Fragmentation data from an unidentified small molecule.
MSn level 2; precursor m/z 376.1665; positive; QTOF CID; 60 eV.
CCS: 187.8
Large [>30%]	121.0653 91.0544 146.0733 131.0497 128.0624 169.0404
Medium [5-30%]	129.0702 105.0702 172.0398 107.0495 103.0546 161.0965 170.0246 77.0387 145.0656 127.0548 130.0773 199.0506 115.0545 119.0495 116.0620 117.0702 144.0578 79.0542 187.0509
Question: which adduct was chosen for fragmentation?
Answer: [M+H]+
Question: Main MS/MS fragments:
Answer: 169.0404 C10H5N2O+, 131.0497 C9H7O+, 129.0702 C10H9+, 128.0624 C10H8+, 121.0653 C8H9O+, 107.0495 C7H7O+, 105.0702 C8H9+, 91.0544 C7H7+
Question: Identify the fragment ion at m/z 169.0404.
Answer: C10H5N2O+
Question: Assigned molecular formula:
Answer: C22H21N3O3
Question: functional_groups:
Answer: methoxy, tertiary amine, benzene ring, pyrrolidine, furan, pyrimidine
Question: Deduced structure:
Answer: COc1ccc(C2CCCN2Cc2nc3c(oc4ccccc43)c(=O)[nH]2)cc1
